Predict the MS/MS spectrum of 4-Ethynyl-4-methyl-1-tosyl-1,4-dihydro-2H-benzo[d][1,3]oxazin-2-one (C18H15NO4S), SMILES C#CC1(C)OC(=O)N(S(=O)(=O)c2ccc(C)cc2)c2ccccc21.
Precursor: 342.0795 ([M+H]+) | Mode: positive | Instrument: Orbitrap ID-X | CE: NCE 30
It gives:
- >30%: 139.021 [C7H7OS+] / 142.065 [C10H8N+] / 143.073 [C10H9N+] / 234.128
- 5-30%: 91.054 [C7H7+] / 109.064 / 115.054 [C9H7+] / 155.016 [C7H7O2S+] / 158.060 [C10H8NO+] / 187.063 [C11H9NO2+] / 204.081 / 218.097 / 219.104
- <5%: 130.065 [C9H8N+]
